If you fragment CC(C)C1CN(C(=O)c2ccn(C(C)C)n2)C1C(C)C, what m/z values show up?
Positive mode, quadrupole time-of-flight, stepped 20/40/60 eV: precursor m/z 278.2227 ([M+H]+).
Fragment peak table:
69.0700 / 6,
95.0242 / 91,
137.0715 / 100,
154.0982 / 15,
166.0981 / 19,
278.2230 / 28
Collision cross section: 170.6
